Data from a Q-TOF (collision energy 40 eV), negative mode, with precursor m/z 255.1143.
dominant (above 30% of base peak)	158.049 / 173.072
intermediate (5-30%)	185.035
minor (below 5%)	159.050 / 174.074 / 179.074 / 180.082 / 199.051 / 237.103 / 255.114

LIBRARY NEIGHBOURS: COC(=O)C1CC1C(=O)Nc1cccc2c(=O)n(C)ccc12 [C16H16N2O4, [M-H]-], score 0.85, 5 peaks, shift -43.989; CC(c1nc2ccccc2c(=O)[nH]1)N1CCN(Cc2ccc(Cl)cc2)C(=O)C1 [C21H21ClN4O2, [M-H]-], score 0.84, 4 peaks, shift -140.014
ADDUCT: [M-H]-
NEUTRAL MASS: 256.1212
CANDIDATE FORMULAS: C15H16N2O2 (+1.6 ppm), C9H22Cl2N4 (-2.2 ppm), C10H16F4N2O (+6.6 ppm); 18 CHNOPSFCl formulas within 10 ppm
FORMULA: C15H16N2O2
RDBE: 9
SMILES: CC1CC1C(=O)Nc1cccc2c(=O)n(C)ccc12
